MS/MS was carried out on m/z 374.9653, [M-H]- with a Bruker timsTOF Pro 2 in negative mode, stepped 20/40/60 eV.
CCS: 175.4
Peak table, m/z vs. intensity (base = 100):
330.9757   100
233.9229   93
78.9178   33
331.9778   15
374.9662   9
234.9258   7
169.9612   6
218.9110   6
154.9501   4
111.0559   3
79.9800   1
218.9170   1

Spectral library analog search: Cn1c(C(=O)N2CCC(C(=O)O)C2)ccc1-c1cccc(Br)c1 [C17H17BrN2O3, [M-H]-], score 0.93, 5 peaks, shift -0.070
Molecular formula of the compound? C12H13BrN2O5S
Which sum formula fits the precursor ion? C12H12BrN2O5S-
Propose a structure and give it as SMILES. C(=O)(O)c1ccc(S(=O)(=O)NC2CC(=O)N(C)C2)c(Br)c1
